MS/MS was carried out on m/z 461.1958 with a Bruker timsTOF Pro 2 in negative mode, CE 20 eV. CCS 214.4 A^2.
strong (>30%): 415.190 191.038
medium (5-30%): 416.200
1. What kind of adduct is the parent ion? [M+HCOO]-
2. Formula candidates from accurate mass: C22H29ClN4O2 (-0.7 ppm), C11H30FN10O2PS (-4.7 ppm), C22H31F3O2S (-5.0 ppm), C23H26F6 (+9.0 ppm); 118 CHNOPSFCl formulas within 10 ppm
3. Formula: C22H29ClN4O2
4. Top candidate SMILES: CC(C)C(=O)N1CCC(C(=O)NC(C)C(c2ccccc2Cl)n2cccn2)CC1
